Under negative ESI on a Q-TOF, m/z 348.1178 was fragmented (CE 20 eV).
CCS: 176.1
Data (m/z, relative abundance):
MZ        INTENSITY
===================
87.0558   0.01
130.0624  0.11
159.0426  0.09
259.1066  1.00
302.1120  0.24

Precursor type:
[M+HCOO]-
Give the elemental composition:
C13H16F3N3O2
Structure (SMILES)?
c1cc(C(F)(F)F)ccc1CCNC(=O)C(C)NC(N)=O
Name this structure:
2-(carbamoylamino)-N-{2-[4-(trifluoromethyl)phenyl]ethyl}propanamide
